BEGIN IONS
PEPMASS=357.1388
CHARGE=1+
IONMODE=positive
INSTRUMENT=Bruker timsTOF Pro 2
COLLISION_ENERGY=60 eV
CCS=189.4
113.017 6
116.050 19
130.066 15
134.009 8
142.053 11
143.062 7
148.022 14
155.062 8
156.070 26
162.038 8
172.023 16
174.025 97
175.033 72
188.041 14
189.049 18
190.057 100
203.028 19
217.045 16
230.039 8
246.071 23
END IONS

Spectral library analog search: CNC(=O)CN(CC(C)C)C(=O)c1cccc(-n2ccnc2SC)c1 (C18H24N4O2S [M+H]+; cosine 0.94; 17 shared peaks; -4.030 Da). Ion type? [M+H]+. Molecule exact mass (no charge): 356.1307. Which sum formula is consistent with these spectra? C18H20N4O2S. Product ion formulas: 246.071 C12H12N3OS+, 217.045 C11H9N2OS+, 203.028 C10H7N2OS+, 190.057 C10H10N2S+, 189.049 C10H9N2S+, 175.033 C9H7N2S+, 174.025 C9H6N2S+, 156.070 C10H8N2+. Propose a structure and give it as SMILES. CC#CCN(CC(=O)NC)C(=O)c1cccc(-n2ccnc2SC)c1.
